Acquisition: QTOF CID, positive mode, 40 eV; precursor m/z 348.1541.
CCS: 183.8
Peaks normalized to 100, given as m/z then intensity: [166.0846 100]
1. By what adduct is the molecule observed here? [M+H]+
2. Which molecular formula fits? C15H20F3N3O3
3. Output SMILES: COC(=O)c1[nH]c(C)cc1NC(=O)CN1CCC(C(F)(F)F)CC1
